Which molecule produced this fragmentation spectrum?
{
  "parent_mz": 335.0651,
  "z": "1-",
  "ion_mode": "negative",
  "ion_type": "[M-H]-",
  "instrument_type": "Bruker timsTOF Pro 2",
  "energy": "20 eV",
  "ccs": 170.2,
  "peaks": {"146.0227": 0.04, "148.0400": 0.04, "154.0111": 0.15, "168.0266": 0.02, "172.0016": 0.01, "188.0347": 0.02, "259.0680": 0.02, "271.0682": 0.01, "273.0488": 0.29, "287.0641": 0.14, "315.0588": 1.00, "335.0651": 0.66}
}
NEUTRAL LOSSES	FH (hydrogen fluoride) to 315.0588
FORMULA	C16H11F3N2O3
NAME	2-(3-oxo-3,4-dihydro-2H-1,4-benzoxazin-4-yl)-N-(2,3,4-trifluorophenyl)acetamide
SMILES	O=C(CN1C(=O)COc2ccccc21)Nc1ccc(F)c(F)c1F
